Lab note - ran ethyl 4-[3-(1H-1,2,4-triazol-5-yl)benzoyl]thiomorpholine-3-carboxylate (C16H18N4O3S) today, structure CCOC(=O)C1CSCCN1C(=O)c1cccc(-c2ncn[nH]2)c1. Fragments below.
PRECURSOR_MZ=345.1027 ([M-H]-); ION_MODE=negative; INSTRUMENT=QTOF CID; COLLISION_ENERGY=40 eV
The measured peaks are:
SMALL PEAKS: 143.047 / 171.078 / 184.051 [C10H6N3O-] / 184.055 / 187.063 [C9H7N4O-] / 204.023 / 214.074 / 241.106. MID-SIZE PEAKS: 169.051 [C9H5N4-] / 186.070 / 213.036 / 229.054 [C11H9N4S-] / 241.114 / 285.101 [C14H13N4O3-]. BIG PEAKS: 144.057 [C8H6N3-] / 172.088 / 197.048 [C10H5N4O-] / 211.062 [C11H7N4O-] / 213.078 [C11H9N4O-] / 226.087 [C14H12NO2-].
